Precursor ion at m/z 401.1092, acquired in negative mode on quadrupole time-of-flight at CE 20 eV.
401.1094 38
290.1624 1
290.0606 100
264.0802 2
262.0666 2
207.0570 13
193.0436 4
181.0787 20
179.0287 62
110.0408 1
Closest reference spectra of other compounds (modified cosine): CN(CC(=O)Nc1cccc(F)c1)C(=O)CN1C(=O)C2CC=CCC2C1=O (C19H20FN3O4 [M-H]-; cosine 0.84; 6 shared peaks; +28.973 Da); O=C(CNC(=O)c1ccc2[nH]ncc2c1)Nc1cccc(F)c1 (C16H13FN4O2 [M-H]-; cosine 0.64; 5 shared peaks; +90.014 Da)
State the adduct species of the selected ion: [M-H]-
Formula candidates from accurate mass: C19H19FN4O3S (+0.7 ppm), C14H14N10O5 (+4.0 ppm), C13H18N6O9 (+7.3 ppm); 181 CHNOPSFCl formulas within 10 ppm
Which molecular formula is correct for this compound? C19H19FN4O3S
Enter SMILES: Cc1sc2ncn(CC(=O)N(C)CC(=O)Nc3ccc(F)cc3)c(=O)c2c1C
